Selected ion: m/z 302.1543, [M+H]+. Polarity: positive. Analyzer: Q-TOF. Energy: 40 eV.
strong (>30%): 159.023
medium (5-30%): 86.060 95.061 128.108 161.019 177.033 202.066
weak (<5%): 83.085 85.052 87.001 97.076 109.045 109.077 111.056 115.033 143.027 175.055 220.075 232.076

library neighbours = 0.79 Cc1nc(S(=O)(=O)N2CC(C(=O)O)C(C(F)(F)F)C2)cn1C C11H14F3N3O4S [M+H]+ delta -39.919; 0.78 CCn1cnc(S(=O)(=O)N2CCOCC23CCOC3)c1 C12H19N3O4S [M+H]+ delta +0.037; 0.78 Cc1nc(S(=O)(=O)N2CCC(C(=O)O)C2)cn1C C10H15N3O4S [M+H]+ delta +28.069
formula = C13H23N3O3S
fragments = 232.076 C8H14N3O3S+, 202.066 C7H12N3O2S+, 128.108 C7H14NO+, 115.033 C4H7N2S+, 95.061 C5H7N2+, 86.060 C4H8NO+
smiles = n1cn(CC)cc1S(=O)(=O)N1CCOC(C(C)(C)C)C1
